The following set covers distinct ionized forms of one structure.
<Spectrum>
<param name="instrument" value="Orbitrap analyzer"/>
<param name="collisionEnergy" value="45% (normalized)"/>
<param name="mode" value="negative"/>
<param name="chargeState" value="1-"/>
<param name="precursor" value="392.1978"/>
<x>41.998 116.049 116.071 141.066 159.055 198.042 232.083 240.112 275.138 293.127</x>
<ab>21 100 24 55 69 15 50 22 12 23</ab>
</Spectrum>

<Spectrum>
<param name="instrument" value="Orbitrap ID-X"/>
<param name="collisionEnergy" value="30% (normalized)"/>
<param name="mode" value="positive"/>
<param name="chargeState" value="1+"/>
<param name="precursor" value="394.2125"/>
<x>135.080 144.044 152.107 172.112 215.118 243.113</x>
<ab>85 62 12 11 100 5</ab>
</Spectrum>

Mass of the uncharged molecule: 393.2051 from 392.1978 as [M-H]-, 393.2052 from 394.2125 as [M+H]+.
1. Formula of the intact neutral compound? C23H27N3O3
2. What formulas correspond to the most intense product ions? from the [M-H]- precursor, 240.112 C14H14N3O-; 232.083 C12H12N2O3-; 159.055 C9H7N2O-; 141.066 C6H9N2O2-; 116.049 C8H6N-
3. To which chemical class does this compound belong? Organic acids and derivatives / Carboxylic acids and derivatives
4. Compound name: EiM08-08651
5. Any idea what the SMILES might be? c12ccccc1cc(C(=O)NC(C(=O)NCCc1ccc(OC)cc1)C(C)C)[nH]2
